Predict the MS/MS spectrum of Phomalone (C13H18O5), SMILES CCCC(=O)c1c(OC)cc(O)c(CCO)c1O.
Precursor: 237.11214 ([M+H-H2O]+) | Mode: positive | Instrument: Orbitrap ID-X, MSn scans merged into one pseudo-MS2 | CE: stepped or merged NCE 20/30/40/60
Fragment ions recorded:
# dominant (30-100%)
219.10164 [C13H15O3+]; 237.11212 [C13H17O4+]
# intermediate (5-30%)
77.03854 [C6H5+]; 91.05409 [C7H7+]; 115.05424; 131.08540; 149.05959 [C9H9O2+]; 163.07526 [C10H11O2+]; 165.05463 [C9H9O3+]; 189.05470 [C11H9O3+]; 191.10661 [C12H15O2+]
